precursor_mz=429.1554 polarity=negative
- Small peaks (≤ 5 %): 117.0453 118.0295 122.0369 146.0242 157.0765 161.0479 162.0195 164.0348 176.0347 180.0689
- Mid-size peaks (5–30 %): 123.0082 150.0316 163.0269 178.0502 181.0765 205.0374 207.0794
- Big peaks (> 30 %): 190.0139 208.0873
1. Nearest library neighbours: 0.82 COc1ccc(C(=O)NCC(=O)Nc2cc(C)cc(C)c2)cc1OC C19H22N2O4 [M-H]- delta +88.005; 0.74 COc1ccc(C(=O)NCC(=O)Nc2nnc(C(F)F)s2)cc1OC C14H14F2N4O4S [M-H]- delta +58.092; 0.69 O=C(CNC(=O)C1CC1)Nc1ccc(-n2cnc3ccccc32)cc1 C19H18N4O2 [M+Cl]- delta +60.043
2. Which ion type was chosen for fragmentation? [M-H]-
3. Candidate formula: C24H22N4O4
4. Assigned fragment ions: 208.0873 C13H10N3-; 178.0502 C9H8NO3-; 146.0242 C8H4NO2-; 117.0453 C7H5N2-
5. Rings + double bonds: 16
6. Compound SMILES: COc1ccc(C(=O)NCC(=O)Nc2ccc(-n3cnc4ccccc43)cc2)cc1OC
7. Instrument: Orbitrap ID-X
8. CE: NCE 60
